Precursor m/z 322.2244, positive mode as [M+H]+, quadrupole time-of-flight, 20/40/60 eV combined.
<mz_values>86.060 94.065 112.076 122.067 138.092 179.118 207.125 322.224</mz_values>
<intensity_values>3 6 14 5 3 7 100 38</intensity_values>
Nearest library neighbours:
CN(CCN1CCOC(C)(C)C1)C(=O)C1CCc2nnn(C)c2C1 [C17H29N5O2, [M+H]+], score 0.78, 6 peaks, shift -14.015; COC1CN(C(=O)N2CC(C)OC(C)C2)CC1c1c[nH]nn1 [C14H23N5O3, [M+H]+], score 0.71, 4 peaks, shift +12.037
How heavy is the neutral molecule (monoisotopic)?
321.2165
So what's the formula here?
C16H27N5O2
Write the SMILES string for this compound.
CN(CCN1CCOC(C)(C)C1)C(=O)C1CCc2[nH]nnc2C1
Compound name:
N-[2-(2,2-dimethylmorpholin-4-yl)ethyl]-N-methyl-4,5,6,7-tetrahydro-1H-1,2,3-benzotriazole-5-carboxamide
